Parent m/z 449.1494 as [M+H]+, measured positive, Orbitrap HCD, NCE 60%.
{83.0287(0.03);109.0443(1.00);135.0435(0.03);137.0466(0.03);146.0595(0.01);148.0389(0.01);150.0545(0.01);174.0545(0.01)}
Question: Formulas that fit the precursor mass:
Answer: C20H27ClF6S (-1.1 ppm), C11H24F4N4O10 (-1.6 ppm), C22H21N6O3P (+1.9 ppm), C17H22F6N2O5 (-2.6 ppm), C25H21FN2O5 (-3.0 ppm); 136 CHNOPSFCl formulas within 5 ppm
Question: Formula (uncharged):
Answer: C25H21FN2O5
Question: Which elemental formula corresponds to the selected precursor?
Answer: C25H22FN2O5+
Question: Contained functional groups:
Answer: amide; lactam; benzene ring; aryl fluoride
Question: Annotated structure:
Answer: c1cc2c(cc1NC(=O)COc1cccc3c1CCN(Cc1ccc(F)cc1)C3=O)OCO2
